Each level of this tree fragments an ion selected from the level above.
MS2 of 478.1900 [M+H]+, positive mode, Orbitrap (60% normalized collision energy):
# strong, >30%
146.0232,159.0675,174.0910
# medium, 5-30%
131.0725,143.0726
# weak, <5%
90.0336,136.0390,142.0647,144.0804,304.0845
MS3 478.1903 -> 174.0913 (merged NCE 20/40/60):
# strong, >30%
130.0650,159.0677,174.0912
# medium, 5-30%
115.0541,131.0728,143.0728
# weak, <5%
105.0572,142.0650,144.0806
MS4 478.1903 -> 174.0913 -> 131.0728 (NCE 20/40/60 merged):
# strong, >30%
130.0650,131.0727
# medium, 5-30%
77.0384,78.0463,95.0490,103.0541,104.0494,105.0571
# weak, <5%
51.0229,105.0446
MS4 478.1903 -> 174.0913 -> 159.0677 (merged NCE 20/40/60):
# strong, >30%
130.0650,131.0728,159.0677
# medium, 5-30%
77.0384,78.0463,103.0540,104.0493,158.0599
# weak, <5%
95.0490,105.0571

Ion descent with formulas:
C25H28N5O3S+ -(C14H16N4O2S)-> C11H12NO+ -(C2H3O)-> C9H9N+
C25H28N5O3S+ -(C14H16N4O2S)-> C11H12NO+ -(CH3)-> C10H9NO+
formula: C25H27N5O3S
smiles: COc1ccc2[nH]cc(CCNC(=O)c3cccc(NC(=O)c4nnc(CC(C)C)s4)c3)c2c1
name: N-(3-{[2-(5-METHOXY-1H-INDOL-3-YL)ETHYL]CARBAMOYL}PHENYL)-5-(2-METHYLPROPYL)-1,3,4-THIADIAZOLE-2-CARBOXAMIDE
